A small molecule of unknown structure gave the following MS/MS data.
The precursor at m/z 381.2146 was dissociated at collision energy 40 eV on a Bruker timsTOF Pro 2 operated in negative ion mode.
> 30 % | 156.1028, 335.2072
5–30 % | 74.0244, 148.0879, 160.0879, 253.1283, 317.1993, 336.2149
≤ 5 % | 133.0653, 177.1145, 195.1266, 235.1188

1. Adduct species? [M+HCOO]-
2. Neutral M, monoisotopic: 336.2161
3. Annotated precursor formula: C18H29N4O5-
4. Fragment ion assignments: 335.2072 C17H27N4O3-; 317.1993 C17H25N4O2-; 156.1028 C8H14NO2-; 148.0879 C8H10N3-; 74.0244 C2H4NO2-
5. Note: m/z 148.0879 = C8H10N3-
6. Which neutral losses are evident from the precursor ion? CH2O2 (formic acid from the adduct) to 335.2072
7. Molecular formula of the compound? C17H28N4O3
8. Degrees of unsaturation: 6
9. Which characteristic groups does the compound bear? amide; alcohol
10. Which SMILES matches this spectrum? Cn1cnnc1C1CC(O)C(CNC(=O)COCC2CCCC2)C1
